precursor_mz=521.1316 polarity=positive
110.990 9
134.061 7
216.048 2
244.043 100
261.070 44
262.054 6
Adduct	[2M+H]+
Formula	C13H12N2O2S
Fragments	244.043 C13H10NO2S+; 134.061 C8H8NO+; 110.990 C5H3OS+
Rdbe	9
Groups	amide, benzene ring, thiophene
Name	N-[(3-carbamoylphenyl)methyl]thiophene-2-carboxamide
Smiles	NC(=O)c1cccc(CNC(=O)c2cccs2)c1
Instrument	Bruker timsTOF Pro 2
Collision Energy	stepped 20/40/60 eV
Ccs	220.1
